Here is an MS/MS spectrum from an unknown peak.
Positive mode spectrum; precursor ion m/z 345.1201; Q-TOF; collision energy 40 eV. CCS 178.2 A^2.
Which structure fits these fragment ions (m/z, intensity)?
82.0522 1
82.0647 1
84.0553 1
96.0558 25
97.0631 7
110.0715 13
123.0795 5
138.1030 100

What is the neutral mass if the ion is [M+H]+? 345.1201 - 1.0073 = 344.1128 Da.
Only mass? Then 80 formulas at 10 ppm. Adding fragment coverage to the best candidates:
C17H20N4S2 -0.3 ppm, 100%
C17H12N8O -1.7 ppm, 100%
C12H12F4N8 +2.1 ppm, 100%
C14H18F2N4O2S +2.8 ppm, 100%
The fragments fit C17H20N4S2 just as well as C14H18F2N4O2S, but the true formula is C14H18F2N4O2S (+2.8 ppm, RDBE 7).
Proposed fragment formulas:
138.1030 C7H12N3+, loss of C7H7F2NO2S
96.0558 C4H6N3+, loss of C10H13F2NO2S
For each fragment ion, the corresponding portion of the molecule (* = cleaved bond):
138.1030 *C(c1nnc(C)[nH]1)C(C)C
96.0558 *C(*)c1nnc(C)[nH]1
Candidate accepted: Cc1nnc(C(NS(=O)(=O)c2cc(F)c(C)cc2F)C(C)C)[nH]1, C14H18F2N4O2S.
